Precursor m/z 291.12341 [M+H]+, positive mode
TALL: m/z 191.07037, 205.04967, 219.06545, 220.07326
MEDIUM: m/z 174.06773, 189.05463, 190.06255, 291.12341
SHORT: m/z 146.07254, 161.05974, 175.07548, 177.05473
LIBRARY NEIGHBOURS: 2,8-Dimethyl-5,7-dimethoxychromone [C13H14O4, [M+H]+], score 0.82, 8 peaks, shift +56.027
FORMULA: C16H18O5
FRAGMENTS: 220.07326 C12H12O4+; 219.06545 C12H11O4+; 205.04967 C11H9O4+; 191.07037 C11H11O3+; 174.06773 C11H10O2+
CLASS: Phenylpropanoids and polyketides / Coumarins and derivatives
NP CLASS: Shikimates and Phenylpropanoids > Coumarins > Simple coumarins
SMILES: C=C(C)C(O)Cc1c(OC)cc2oc(=O)ccc2c1OC
NAME: (-)-Toddanol
INSTRUMENT: Orbitrap ID-X
COLLISION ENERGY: NCE 45
